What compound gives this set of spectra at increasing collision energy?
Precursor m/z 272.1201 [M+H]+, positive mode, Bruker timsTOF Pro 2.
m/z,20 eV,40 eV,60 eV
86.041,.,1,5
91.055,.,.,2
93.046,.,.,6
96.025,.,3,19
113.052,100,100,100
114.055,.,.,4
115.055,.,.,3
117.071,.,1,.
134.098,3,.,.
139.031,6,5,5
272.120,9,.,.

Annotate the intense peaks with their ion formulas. 113.052 C5H6FN2+; 96.025 C5H3FN+
What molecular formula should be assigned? C15H14FN3O
SMILES: O=C(Nc1ccncc1F)NC1CC1c1ccccc1
